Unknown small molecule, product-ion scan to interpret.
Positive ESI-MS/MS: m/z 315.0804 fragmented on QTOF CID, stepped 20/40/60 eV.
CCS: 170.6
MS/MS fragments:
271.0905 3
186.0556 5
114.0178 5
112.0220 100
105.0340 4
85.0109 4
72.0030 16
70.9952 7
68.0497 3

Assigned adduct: [M+H]+. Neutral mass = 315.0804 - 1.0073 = 314.0731 Da.
formula_candidates=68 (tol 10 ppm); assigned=C16H14N2O3S; error=+1.9 ppm; rdbe=11
Breaking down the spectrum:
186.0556 C11H8NO2+, loss of C5H7NOS
112.0220 C5H6NS+, loss of C11H9NO3
Bond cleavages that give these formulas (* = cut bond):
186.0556 *C(=O)c1nc(C)oc1-c1ccccc1
112.0220 *Cc1nc(C)cs1
Record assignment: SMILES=C(=O)(OCc1nc(C)cs1)c1nc(C)oc1-c1ccccc1; formula=C16H14N2O3S
